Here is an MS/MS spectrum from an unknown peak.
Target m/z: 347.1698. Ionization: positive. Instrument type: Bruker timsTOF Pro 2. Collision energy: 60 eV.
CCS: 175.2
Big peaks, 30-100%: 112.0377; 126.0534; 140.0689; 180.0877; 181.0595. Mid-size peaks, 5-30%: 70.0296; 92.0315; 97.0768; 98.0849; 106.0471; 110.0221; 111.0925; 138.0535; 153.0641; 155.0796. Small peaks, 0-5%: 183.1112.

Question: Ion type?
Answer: [M+H]+
Question: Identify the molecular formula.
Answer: C15H21F3N4O2
Question: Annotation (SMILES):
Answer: Cc1noc(C2CC2)c1NC(=O)N1CCCN(CC(F)(F)F)CC1
